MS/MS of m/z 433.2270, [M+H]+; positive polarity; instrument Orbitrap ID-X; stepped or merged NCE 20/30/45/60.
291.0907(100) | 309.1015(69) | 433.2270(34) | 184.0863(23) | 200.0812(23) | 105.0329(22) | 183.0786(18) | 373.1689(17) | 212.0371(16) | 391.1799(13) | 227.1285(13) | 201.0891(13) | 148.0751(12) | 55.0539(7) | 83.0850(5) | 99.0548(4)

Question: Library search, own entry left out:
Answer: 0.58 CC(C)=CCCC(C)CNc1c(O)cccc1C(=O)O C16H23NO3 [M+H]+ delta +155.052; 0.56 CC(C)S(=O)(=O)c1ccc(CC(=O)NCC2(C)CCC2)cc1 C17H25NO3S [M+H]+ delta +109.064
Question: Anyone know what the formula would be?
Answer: C22H32N4O3S
Question: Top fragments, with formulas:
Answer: 309.1015 C13H17N4O3S+, 291.0907 C13H15N4O2S+, 200.0812 C11H10N3O+, 184.0863 C11H10N3+, 105.0329 C7H5O+
Question: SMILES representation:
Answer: CCN(C1CCCCC1)S(=O)(=O)c1ccc(C(=O)Nc2cc(C)nn2C(C)C)cc1
